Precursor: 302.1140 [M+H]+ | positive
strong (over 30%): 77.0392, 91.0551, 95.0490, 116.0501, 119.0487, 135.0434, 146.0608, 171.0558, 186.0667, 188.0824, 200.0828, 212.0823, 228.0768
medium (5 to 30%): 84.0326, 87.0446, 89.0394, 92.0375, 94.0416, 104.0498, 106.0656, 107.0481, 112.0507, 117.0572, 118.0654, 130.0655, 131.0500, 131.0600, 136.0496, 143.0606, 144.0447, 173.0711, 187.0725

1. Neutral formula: C15H15N3O4
2. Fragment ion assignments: 228.0768 C12H10N3O2+; 212.0823 C12H10N3O+; 200.0828 C11H10N3O+; 188.0824 C10H10N3O+; 186.0667 C10H8N3O+; 171.0558 C10H7N2O+; 95.0490 C6H7O+; 77.0392 C6H5+
3. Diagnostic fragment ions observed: 77.0392 = phenyl
4. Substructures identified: amide; benzene ring; pyrimidine
5. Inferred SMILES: O=C(Nc1ncc(Oc2ccccc2)cn1)C1COCCO1
6. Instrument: Bruker timsTOF Pro 2
7. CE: 60 eV
8. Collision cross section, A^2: 171.9
